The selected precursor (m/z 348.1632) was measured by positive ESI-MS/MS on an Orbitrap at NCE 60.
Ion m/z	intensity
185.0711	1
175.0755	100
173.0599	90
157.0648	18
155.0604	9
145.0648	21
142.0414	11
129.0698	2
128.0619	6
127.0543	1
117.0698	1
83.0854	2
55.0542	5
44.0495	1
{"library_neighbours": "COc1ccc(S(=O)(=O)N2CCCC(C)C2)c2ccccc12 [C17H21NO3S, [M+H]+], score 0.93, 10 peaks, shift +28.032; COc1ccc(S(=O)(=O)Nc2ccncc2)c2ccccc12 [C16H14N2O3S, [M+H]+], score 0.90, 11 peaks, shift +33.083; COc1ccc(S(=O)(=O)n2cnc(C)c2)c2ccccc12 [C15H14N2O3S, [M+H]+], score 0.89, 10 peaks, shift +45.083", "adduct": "[M+H]+", "formula": "C19H25NO3S", "precursor_ion": "C19H26NO3S+", "fragments": "157.0648 C11H9O+, 145.0648 C10H9O+, 142.0414 C10H6O+", "smiles": "CCN(C1CCCCC1)S(=O)(=O)c1ccc(OC)c2ccccc12", "name": "N-cyclohexyl-N-ethyl-4-methoxynaphthalene-1-sulfonamide"}
